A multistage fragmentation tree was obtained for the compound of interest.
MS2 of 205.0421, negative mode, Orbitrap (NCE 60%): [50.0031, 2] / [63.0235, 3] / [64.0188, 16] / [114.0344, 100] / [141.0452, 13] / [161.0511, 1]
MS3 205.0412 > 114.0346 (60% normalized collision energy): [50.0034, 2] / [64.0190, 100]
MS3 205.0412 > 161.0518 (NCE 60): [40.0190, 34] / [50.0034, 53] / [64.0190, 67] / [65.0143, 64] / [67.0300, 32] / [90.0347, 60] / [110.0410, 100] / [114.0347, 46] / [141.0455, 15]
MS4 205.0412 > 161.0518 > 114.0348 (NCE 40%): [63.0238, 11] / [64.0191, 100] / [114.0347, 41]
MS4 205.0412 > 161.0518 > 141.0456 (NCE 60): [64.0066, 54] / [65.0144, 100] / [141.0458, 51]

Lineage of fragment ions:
C10H6FN2O2- -(CO2)-> C9H6FN2- -(CH2FN)-> C8H4N-
C10H6FN2O2- -(CO2)-> C9H6FN2- -(FH)-> C9H5N2-
Question: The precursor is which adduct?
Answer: [M-H]-
Question: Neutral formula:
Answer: C10H7FN2O2
Question: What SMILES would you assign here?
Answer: O=C(O)c1ccc(-n2cccn2)c(F)c1
